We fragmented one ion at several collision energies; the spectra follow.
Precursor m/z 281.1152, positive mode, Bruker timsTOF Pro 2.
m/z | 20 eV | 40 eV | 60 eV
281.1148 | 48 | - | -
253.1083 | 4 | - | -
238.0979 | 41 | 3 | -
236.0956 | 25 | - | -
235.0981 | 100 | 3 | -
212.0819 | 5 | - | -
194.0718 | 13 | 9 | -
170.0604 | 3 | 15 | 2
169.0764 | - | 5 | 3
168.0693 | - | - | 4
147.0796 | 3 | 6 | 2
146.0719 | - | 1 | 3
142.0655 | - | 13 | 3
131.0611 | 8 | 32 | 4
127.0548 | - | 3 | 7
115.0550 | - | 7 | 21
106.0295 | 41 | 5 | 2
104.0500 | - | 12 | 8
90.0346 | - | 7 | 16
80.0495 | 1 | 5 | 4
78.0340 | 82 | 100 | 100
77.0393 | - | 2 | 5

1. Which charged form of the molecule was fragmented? [M+H]+
2. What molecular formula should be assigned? C14H12N6O
3. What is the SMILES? n1(-c2cccc(NC(=O)c3ccccn3)c2)nnnc1C
